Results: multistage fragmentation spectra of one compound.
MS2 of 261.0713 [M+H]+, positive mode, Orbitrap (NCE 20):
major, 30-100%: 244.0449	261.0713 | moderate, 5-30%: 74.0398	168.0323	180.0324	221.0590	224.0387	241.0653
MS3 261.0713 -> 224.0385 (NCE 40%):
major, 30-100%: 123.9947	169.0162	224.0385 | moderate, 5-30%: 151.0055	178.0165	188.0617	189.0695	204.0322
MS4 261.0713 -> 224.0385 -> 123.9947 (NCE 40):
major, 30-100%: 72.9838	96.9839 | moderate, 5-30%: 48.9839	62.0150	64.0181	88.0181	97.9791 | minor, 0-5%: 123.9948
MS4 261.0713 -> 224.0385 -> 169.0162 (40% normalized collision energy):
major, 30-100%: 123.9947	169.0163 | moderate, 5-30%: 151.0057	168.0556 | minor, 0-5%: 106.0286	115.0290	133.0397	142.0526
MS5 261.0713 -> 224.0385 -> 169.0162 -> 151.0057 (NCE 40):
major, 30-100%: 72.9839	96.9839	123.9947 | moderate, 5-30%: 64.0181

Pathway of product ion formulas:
C10H12ClF2N4+ -(FH4N)-> C10H8ClFN3+ -(C4H5FN2)-> C6H3ClN+
Give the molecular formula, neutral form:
C10H11ClF2N4
Report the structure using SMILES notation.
FC(F)(CN)CNc1nc(C)c(C#N)cc1Cl
